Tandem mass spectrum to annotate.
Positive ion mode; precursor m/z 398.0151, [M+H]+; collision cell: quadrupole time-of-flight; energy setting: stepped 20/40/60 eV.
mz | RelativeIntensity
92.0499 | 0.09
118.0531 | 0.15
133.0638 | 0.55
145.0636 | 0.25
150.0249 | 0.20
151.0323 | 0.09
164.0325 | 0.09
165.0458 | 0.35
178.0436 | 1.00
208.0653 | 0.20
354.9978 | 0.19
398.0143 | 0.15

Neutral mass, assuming [M+H]+: 398.0151 - 1.0073 = 397.0078 Da.
Candidate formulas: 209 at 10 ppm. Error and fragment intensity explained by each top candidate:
C11H13ClN3O9P +0.1 ppm, 100%
C12H13Cl2N3O8 -0.4 ppm, 100%
C14H12ClN5O3S2 +2.1 ppm, 100%
Tie-break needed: C14H12ClN5O3S2 = C12H13Cl2N3O8 on fragment coverage. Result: C14H12ClN5O3S2 (+2.1 ppm, RDBE 11).
Peak-by-peak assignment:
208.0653 C8H10N5S+, loss of C6H3ClO3S
92.0499 C6H6N+, loss of C8H7ClN4O3S2
Observed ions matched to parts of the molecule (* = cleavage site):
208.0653 *Nc1cccc(-n2nnnc2SC)c1
92.0499 *Nc1cccc(*)c1
Pretty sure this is CSc1nnnn1-c1cccc(NS(=O)(=O)c2cccc(Cl)c2O)c1 - formula checks out as C14H12ClN5O3S2.
